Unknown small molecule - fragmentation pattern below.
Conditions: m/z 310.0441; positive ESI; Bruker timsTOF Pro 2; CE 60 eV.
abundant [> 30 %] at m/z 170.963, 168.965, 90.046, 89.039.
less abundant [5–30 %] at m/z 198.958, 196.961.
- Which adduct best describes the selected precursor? [M+H-NH3]+
- Which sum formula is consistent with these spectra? C14H19BrN2O2
- Chemical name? 2-[1-(2-bromo-4-methylphenyl)-N-(2-methylpropyl)formamido]acetamide
- Top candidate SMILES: O=C(N)CN(CC(C)C)C(=O)c1ccc(C)cc1Br
